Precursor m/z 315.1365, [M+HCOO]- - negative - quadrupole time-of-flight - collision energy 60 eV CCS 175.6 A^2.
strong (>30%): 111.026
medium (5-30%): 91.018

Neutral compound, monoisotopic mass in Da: 270.1380. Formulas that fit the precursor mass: C13H19FN2O3 (+1.2 ppm), C11H21F3N2S (+2.0 ppm), C10H20F2N2O4 (-3.0 ppm), C8H23ClN6S (-3.9 ppm), C7H20FN6O2P (+5.0 ppm); 20 CHNOPSFCl formulas within 10 ppm. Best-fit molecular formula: C13H19FN2O3. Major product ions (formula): 111.026 C6H4FO-, 91.018 C6H3O-. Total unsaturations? 5. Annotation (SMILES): CC(O)CNC(=O)NC(C)COc1ccc(F)cc1.
